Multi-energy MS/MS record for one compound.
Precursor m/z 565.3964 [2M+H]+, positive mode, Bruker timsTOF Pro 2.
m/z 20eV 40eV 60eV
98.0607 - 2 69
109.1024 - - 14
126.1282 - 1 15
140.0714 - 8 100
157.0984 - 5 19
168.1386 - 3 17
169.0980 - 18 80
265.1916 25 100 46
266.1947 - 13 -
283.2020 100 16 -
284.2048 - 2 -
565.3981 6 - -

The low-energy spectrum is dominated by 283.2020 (C15H27N2O3+), the high-energy spectrum by 140.0714 (C7H10NO2+).
Fragmentation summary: 283.2020 C15H27N2O3+; 265.1916 C15H25N2O2+; 169.0980 C8H13N2O2+; 168.1386 C10H18NO+; 157.0984 C7H13N2O2+; 140.0714 C7H10NO2+; 126.1282 C8H16N+; 109.1024 C8H13+. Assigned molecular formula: C15H26N2O3. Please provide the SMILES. CC1(C)CCCC1(O)CNC(=O)CC1CCCC(=O)N1.
